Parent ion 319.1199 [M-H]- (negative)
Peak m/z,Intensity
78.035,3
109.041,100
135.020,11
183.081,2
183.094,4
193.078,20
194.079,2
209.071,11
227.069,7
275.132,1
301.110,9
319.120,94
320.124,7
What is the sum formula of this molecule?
C18H16N4O2
Losses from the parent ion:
H2O (water) to 301.110
What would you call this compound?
N-(3-hydroxypyridin-2-yl)-2-{[(pyridin-3-yl)methyl]amino}benzamide
Annotated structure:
O=C(Nc1ncccc1O)c1ccccc1NCc1cccnc1
MS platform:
Bruker timsTOF Pro 2
Collision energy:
20/40/60 eV combined
CCS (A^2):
174.6
